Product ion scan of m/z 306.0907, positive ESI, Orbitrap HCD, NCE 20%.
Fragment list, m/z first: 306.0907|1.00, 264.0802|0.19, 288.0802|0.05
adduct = [M+H]+
candidate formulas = C14H15N3O3S (0.0 ppm), C13H17ClFNO4 (+1.3 ppm), C10H19F3NO2PS (+2.6 ppm), C8H21Cl2N5OS (-3.2 ppm); 27 CHNOPSFCl formulas within 5 ppm
formula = C14H15N3O3S
fragments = 288.0802 C14H14N3O2S+; 264.0802 C12H14N3O2S+
neutral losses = H2O (water) to 288.0802, C2H2O (ketene) to 264.0802
smiles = CC(=O)Nc1ccc(S(=O)(=O)NCc2cccnc2)cc1
name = N-(4-{[(3-pyridinylmethyl)amino]sulfonyl}phenyl)acetamide
